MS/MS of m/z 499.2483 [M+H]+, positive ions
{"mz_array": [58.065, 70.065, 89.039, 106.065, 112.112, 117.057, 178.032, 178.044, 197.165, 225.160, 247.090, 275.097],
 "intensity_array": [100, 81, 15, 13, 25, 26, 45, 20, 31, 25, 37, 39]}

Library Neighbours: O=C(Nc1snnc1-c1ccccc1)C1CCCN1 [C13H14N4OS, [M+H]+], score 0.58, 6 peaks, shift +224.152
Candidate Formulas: C25H34N6O3S (-0.6 ppm), C25H31F5N4O (-1.6 ppm), C14H36F2N8O7S (+2.9 ppm); 115 CHNOPSFCl formulas within 5 ppm
Formula: C25H34N6O3S
Fragments: 275.097 C13H15N4OS+, 225.160 C12H21N2O2+, 197.165 C11H21N2O+, 178.044 C8H8N3S+, 117.057 C8H7N+, 112.112 C7H14N+, 70.065 C4H8N+, 58.065 C3H8N+
Smiles: CNC(C)C(=O)NC(C(=O)N1CCCC1C(=O)Nc1snnc1-c1ccccc1)C1CCCCC1
Instrument: Orbitrap ID-X, MSn scans merged into one pseudo-MS2
Collision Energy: merged NCE 15/20/30/40/60
